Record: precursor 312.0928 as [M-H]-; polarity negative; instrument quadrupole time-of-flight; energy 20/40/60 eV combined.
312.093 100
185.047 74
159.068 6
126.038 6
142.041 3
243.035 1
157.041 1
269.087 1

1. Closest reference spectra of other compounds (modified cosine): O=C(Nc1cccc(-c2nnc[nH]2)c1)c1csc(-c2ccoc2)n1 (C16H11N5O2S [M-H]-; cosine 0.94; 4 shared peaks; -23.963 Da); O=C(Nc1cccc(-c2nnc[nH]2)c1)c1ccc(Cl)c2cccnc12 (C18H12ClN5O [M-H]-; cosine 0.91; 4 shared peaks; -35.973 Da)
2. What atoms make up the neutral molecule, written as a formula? C15H15N5OS
3. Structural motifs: amide; benzene ring; thiazole
4. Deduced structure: CC(C)c1nc(C(=O)Nc2cccc(-c3nnc[nH]3)c2)cs1
